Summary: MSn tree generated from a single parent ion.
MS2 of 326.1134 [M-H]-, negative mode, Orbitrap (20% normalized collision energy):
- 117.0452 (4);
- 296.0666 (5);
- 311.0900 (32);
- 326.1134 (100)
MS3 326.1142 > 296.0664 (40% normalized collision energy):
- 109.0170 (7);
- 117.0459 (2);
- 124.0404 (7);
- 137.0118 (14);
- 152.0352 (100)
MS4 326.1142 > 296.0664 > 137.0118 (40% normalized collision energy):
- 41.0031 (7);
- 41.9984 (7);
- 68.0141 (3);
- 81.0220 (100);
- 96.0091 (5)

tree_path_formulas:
C17H16N3O4- -(C2H6)-> C15H10N3O4-
formula: C17H17N3O4
smiles: COc1cc(NC(=O)c2n[nH]c3ccccc23)cc(OC)c1OC
